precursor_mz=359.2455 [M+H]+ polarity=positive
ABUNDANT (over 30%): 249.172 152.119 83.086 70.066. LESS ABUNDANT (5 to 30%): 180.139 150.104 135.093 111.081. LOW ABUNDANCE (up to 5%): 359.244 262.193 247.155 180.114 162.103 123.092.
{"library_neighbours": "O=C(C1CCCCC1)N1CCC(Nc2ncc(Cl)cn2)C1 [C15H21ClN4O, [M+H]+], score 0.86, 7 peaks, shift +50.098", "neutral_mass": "358.2369", "formula": "C20H30N4O2", "fragments": "249.172 C13H21N4O+, 152.119 C8H14N3+, 70.066 C4H8N+", "diagnostic_ions": "70.066 = pyrrolinium (proline/pyrrolidine immonium)", "rdbe": "8", "groups": "amide, pyridine, pyrrolidine", "smiles": "CN(C)c1cc(CNC(=O)C2CCCN2C(=O)C2CCCCC2)ccn1", "name": "1-cyclohexanecarbonyl-N-{[2-(dimethylamino)pyridin-4-yl]methyl}pyrrolidine-2-carboxamide", "instrument": "Bruker timsTOF Pro 2", "collision_energy": "40 eV", "ccs": "191.4"}
